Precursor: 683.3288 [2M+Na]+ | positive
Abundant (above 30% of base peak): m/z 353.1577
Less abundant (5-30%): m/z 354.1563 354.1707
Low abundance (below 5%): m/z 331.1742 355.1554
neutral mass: 330.1692
formula: C17H22N4O3
fragments: 353.1577 C17H22N4NaO3+
instrument: Bruker timsTOF Pro 2
collision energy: 20 eV
ccs: 260.5
